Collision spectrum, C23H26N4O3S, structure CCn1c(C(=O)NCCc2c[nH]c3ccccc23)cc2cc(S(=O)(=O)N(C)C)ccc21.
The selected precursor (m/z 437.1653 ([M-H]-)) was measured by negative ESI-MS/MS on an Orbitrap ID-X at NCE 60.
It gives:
41.998[56] = CNO-
115.042[10] = C8H5N-
131.037[7]
179.004[27]
223.054[100] = C10H11N2O2S-
